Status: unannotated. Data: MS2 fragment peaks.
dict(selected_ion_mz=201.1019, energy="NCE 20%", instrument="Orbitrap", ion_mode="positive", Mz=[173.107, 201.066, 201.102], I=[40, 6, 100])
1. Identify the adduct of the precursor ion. [M+H-H2O]+
2. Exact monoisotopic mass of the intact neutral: 218.1055
3. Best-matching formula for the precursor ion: C12H13N2O+
4. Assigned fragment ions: 173.107 C11H13N2+
5. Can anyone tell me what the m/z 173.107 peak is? C11H13N2+
6. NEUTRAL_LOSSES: CO (carbon monoxide) to 173.107
7. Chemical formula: C12H14N2O2
8. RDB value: 7
9. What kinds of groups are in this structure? carboxylic acid; benzene ring; imidazole
10. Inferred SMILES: CC(C)(Cc1nc2ccccc2[nH]1)C(=O)O
